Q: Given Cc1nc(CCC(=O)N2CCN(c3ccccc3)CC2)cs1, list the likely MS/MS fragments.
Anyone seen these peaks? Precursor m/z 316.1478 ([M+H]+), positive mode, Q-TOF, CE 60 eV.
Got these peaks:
70.9952 : 41 | 82.0649 : 2 = C5H8N+ | 85.0108 : 59 | 112.0219 : 100 = C5H6NS+ | 118.0654 : 3 = C8H8N+ | 120.0809 : 12 = C8H10N+ | 126.0375 : 98 = C6H8NS+ | 154.0326 : 12 = C7H8NOS+
CCS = 180.1
